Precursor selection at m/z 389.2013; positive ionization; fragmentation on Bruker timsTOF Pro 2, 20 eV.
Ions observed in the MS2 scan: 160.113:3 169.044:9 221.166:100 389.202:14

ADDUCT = [M+H]+
FORMULA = C20H28N4O2S
SMILES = CC(C)c1cnc(NC(=O)N(C)CC2(O)CCN(Cc3ccccc3)C2)s1
